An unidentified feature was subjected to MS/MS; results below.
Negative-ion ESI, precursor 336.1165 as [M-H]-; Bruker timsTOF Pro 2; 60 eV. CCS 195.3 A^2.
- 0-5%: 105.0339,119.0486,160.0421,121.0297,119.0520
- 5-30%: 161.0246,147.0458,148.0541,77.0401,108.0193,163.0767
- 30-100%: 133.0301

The [M-H]- assignment implies a neutral mass of 336.1165 + 1.0073 = 337.1238 Da.
Accurate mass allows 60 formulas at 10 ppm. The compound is C16H17F2N3O3 (-0.1 ppm, 9 rings plus double bonds).
Annotated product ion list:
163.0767 C10H11O2-, loss of C6H5F2N3O
133.0301 C8H5O2-, loss of C8H11F2N3O
108.0193 C4H2N3O-, loss of C12H14F2O2
105.0339 C7H5O-, loss of C9H11F2N3O2
77.0401 C6H5-, loss of C10H11F2N3O3
Proposed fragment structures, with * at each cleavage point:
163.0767 *C1COc2cc(OC)ccc2C1
108.0193 *C(=O)Nc1cnn(*)c1
105.0339 *c1ccc(OC)cc1*
Match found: C16H17F2N3O3 / COc1ccc2c(c1)OCC(C(=O)Nc1cnn(CC(F)F)c1)C2
